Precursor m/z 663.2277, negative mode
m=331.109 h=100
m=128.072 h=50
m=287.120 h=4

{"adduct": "[2M-H]-", "formula": "C17H17FN2O4", "precursor_ion": "C34H33F2N4O8-", "smiles": "O=C(O)C1CCCN(C(=O)Cc2coc(-c3ccc(F)cc3)n2)C1", "instrument": "Bruker timsTOF Pro 2", "collision_energy": "20/40/60 eV combined", "ccs": "243.3"}
